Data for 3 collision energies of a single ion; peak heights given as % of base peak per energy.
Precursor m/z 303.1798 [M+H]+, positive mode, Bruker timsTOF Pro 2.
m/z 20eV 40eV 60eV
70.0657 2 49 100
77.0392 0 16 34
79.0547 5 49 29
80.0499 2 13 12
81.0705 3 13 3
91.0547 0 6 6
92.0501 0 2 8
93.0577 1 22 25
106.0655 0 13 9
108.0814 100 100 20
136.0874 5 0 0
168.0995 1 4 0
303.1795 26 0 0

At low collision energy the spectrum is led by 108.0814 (C7H10N+); at high energy, 70.0657 (C4H8N+) takes over.
{"fragments": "108.0814 C7H10N+, 81.0705 C6H9+, 79.0547 C6H7+, 77.0392 C6H5+, 70.0657 C4H8N+", "formula": "C14H21F3N4", "smiles": "FC(F)(F)C1CCCCCN1Cc1cn(C2CCC2)nn1"}
